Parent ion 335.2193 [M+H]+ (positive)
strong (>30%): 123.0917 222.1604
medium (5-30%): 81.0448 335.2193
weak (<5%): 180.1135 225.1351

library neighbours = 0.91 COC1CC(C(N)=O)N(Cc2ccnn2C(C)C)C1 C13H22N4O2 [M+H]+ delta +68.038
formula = C16H26N6O2
fragments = 222.1604 C12H20N3O+, 180.1135 C9H14N3O+, 123.0917 C7H11N2+, 81.0448 C4H5N2+
smiles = CCn1c(C2CC(OC)CN2Cc2ccnn2C(C)C)n[nH]c1=O
instrument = Orbitrap ID-X
collision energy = NCE 20
